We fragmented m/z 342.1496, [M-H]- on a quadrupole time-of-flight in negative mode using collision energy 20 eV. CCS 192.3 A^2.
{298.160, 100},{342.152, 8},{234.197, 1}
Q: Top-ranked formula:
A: C15H25N3O4S
Q: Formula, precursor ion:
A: C15H24N3O4S-
Q: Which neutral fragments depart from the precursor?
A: CO2 (carbon dioxide) to 298.160
Q: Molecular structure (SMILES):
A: CCCCN1CCC(NS(=O)(=O)c2cc(C(=O)O)n(C)c2)CC1
